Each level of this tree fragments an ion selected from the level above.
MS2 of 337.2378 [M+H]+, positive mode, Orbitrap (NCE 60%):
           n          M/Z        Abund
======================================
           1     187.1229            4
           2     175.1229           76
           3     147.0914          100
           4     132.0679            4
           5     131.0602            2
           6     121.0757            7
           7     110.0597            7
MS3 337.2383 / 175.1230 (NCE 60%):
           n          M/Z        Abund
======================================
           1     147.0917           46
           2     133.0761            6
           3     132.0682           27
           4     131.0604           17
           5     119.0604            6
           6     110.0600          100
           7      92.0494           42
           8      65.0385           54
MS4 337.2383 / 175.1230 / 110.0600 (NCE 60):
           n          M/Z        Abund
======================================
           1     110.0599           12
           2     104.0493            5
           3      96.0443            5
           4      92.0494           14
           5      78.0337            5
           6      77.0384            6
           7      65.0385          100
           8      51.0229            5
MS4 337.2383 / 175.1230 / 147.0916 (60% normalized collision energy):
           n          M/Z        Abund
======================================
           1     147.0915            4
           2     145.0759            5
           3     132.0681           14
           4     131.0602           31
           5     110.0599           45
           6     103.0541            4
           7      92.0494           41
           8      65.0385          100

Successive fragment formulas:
C21H29N4+, minus C10H14N2 gives C11H15N2+, minus C2H4 gives C9H11N2+
Question: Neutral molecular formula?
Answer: C21H28N4
Question: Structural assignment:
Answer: c1ccc(N2CCN(Cc3cccnc3N3CCCCC3)CC2)cc1
